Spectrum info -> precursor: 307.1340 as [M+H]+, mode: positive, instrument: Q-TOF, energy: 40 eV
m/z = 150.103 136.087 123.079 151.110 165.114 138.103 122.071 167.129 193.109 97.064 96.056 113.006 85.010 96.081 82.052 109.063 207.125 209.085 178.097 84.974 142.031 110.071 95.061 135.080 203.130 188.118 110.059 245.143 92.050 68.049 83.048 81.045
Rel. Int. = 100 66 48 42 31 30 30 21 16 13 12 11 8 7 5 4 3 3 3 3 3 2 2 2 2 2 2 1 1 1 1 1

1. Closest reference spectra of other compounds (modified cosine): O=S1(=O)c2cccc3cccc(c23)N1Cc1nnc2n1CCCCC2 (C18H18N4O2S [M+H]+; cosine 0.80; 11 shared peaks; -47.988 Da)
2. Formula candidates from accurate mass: C7H17F3N6O4 (+1.3 ppm), C13H18N6OS (+1.4 ppm), C12H22F4O2S (-3.1 ppm), C7H21Cl2FN8 (+5.5 ppm), C15H19ClN4O (+6.5 ppm); 39 CHNOPSFCl formulas within 10 ppm
3. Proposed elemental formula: C13H18N6OS
4. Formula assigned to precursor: C13H19N6OS+
5. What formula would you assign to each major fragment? 193.109 C9H13N4O+; 167.129 C8H15N4+; 165.114 C8H13N4+; 150.103 C8H12N3+; 138.103 C7H12N3+; 136.087 C7H10N3+; 122.071 C6H8N3+; 96.056 C4H6N3+
6. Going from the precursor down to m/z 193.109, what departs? C4H6N2S
7. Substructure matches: amide
8. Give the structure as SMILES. CCc1nnsc1C(=O)NCc1nnc2n1CCCCC2
